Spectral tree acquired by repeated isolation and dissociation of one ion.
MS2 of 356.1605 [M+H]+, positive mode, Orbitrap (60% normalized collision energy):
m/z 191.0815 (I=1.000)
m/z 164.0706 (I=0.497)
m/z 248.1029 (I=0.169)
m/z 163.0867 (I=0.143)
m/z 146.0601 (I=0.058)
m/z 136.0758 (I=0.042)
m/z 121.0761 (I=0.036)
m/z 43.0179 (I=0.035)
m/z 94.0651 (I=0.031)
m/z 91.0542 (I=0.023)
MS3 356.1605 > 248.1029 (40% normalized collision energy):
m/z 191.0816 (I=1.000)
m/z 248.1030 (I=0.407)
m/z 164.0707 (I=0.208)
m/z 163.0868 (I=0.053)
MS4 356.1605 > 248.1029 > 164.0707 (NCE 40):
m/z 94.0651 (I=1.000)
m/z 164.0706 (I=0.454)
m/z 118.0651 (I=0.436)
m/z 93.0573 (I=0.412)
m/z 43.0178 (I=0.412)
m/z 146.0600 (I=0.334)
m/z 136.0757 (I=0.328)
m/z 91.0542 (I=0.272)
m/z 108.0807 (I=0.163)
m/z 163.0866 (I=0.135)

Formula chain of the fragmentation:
C19H22N3O4+ -(C7H8O)-> C12H14N3O3+
{"formula": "C19H21N3O4", "smiles": "COc1ccc(C2=C(C(C)=O)C(C)Nc3c2c(=O)n(C)c(=O)n3C)cc1"}
